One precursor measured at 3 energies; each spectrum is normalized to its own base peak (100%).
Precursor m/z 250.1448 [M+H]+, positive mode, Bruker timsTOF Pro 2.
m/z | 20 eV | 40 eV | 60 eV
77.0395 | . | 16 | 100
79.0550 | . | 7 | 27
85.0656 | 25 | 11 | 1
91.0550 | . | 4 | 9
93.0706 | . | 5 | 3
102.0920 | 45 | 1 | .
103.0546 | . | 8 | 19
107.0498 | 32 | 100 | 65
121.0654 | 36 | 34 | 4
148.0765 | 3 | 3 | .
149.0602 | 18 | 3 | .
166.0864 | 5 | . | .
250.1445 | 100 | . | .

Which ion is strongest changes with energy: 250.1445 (C14H20NO3+) at the low end, 77.0395 (C6H5+) at the high end.
Write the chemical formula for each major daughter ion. 149.0602 C9H9O2+, 121.0654 C8H9O+, 107.0498 C7H7O+, 103.0546 C8H7+, 102.0920 C5H12NO+, 85.0656 C5H9O+, 79.0550 C6H7+, 77.0395 C6H5+
Provide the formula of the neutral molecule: C14H19NO3
Structure, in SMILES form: C1(C)(NC(=O)CCc2ccccc2O)CCOC1
Proper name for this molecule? 3-(2-hydroxyphenyl)-N-(3-methyloxolan-3-yl)propanamide
